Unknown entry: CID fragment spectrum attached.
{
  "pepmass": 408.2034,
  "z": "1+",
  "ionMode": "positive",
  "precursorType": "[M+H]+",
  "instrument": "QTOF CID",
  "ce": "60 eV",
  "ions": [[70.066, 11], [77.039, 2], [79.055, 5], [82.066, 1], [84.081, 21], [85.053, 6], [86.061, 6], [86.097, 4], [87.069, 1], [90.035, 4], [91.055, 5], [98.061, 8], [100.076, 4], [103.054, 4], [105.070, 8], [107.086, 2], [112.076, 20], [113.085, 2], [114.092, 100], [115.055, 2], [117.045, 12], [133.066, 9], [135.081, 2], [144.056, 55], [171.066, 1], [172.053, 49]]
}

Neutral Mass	407.1957
Fragments	172.053 C9H6N3O+; 144.056 C8H6N3+; 133.066 C9H9O+; 114.092 C6H12NO+; 112.076 C6H10NO+; 105.070 C8H9+; 84.081 C5H10N+; 70.066 C4H8N+
Diagnostic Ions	91.055 = benzyl/tropylium
Formula	C22H25N5O3
Rdbe	13
Groups	amide, tertiary amine, benzene ring, morpholine
Name	N-({3-[2-(morpholin-4-yl)ethoxy]phenyl}methyl)-4-(1H-1,2,4-triazol-5-yl)benzamide
Smiles	c1cc(CNC(=O)c2ccc(-c3ncn[nH]3)cc2)cc(OCCN2CCOCC2)c1
